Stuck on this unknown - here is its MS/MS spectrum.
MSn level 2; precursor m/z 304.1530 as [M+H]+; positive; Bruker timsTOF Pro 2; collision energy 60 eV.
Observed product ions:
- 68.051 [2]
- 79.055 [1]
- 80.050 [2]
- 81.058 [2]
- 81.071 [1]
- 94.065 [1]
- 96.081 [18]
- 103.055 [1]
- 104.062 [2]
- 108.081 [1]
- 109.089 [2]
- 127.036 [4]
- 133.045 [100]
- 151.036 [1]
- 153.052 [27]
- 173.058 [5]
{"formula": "C15H20F3NO2", "smiles": "OCC1(O)CCCN(CCc2cccc(C(F)(F)F)c2)C1"}
